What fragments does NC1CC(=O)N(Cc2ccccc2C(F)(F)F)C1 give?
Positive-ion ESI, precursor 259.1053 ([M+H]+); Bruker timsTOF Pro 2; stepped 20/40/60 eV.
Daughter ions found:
mass Intensity
259.1057 16
239.0997 28
222.0727 5
219.0937 23
199.0874 5
177.0829 65
160.0500 6
159.0422 33
157.0766 100
156.0700 8
136.0557 15
134.0404 37
130.0656 10
116.0497 16
109.0450 33
89.0386 4
CCS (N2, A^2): 147.7
